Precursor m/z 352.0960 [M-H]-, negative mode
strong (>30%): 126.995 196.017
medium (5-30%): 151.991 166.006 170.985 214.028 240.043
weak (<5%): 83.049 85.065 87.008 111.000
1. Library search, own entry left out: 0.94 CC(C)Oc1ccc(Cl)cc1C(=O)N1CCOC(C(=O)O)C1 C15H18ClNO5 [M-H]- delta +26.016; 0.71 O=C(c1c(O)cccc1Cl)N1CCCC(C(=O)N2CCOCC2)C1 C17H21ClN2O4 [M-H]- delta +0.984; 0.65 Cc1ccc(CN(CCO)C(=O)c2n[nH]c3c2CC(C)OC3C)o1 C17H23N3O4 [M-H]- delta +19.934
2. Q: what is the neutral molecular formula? C17H20ClNO5
3. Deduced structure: O=C(O)C1CN(C(=O)c2cc(Cl)ccc2OC2CCCC2)CCO1
4. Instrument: Bruker timsTOF Pro 2
5. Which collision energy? 40 eV
6. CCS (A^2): 178.1
